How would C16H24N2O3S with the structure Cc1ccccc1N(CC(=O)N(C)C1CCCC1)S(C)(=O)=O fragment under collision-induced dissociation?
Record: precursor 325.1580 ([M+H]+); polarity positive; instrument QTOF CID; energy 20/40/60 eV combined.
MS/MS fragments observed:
big peaks (above 30% of base peak): 120.082, 246.173
mid-size peaks (5-30%): 91.055
small peaks (below 5%): 118.066, 139.100, 325.158
